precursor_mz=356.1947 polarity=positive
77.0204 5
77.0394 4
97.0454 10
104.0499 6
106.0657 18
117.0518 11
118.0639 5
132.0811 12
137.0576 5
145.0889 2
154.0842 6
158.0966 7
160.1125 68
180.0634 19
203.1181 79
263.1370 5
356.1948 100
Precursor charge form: [M+H]+. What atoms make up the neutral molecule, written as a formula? C18H24F3N3O. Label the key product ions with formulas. 203.1181 C12H15N2O+; 180.0634 C7H9F3NO+; 160.1125 C11H14N+; 158.0966 C11H12N+; 154.0842 C6H11F3N+; 132.0811 C9H10N+; 117.0518 C6H7F2+; 106.0657 C7H8N+. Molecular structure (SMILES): c1cccc(N2CCC(NC(=O)N3CCCC(C(F)(F)F)C3)CC2)c1. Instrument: Bruker timsTOF Pro 2. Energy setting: 20/40/60 eV combined. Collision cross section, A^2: 179.8.
